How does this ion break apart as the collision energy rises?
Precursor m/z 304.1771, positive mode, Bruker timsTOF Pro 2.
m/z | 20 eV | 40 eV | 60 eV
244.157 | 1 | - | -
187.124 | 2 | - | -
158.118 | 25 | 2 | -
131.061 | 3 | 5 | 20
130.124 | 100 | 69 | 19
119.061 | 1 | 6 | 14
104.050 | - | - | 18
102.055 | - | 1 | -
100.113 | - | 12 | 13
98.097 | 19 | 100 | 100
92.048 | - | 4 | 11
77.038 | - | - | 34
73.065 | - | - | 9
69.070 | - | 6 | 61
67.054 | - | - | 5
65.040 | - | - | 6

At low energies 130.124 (C7H16NO+) dominates the spectrum; 98.097 (C6H12N+) does so at high energies.
Q: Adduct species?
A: [M+H]+
Q: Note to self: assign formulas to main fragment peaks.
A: 158.118 C8H16NO2+, 130.124 C7H16NO+, 100.113 C6H14N+, 98.097 C6H12N+, 77.038 C6H5+, 69.070 C5H9+
Q: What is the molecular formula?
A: C15H21N5O2
Q: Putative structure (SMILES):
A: COC(=O)C(NCc1nnnn1-c1ccccc1)C(C)(C)C
